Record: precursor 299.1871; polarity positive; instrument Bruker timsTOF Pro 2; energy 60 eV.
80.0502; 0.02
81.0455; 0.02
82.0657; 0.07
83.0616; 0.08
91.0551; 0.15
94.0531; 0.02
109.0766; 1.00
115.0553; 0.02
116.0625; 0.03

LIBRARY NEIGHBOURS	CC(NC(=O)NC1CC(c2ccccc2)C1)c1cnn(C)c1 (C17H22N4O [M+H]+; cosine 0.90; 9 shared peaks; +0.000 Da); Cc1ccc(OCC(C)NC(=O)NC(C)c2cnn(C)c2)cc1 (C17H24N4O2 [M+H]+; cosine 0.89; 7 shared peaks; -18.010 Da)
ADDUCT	[M+H]+
CANDIDATE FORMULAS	C17H22N4O (+1.6 ppm), C12H22F4N4 (+5.9 ppm), C14H28F2O2S (+6.8 ppm); 18 CHNOPSFCl formulas within 10 ppm
FORMULA	C17H22N4O
SMILES	CC(NC(=O)NCC1CC1c1ccccc1)c1ccn(C)n1
